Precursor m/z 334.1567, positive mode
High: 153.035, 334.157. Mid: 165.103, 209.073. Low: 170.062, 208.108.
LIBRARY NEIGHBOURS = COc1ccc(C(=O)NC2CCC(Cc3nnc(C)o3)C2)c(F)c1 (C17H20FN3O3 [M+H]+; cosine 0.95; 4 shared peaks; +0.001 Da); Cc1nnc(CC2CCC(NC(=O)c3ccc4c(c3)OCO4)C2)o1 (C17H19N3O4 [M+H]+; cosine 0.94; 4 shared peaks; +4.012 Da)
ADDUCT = [M+H]+
CANDIDATE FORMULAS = C10H20FN9OS (-0.4 ppm), C8H22F2N7O3P (+1.3 ppm), C17H20FN3O3 (+1.7 ppm), C12H20F5N3O2 (+5.6 ppm); 48 CHNOPSFCl formulas within 10 ppm
FORMULA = C17H20FN3O3
SMILES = COc1cccc(F)c1C(=O)NC1CCC(Cc2nnc(C)o2)C1
INSTRUMENT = Bruker timsTOF Pro 2
COLLISION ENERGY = 20 eV
CCS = 171.1
